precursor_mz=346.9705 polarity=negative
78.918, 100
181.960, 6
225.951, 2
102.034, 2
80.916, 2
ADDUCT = [M-H]-
FORMULA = C11H13BrN2O4S
FRAGMENTS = 181.960 C7H5BrN-, 78.918 Br-
SMILES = Cc1c(Br)cc(NS(=O)(=O)N2CCC2)cc1C(=O)O
INSTRUMENT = Bruker timsTOF Pro 2
COLLISION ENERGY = 40 eV
CCS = 233.3
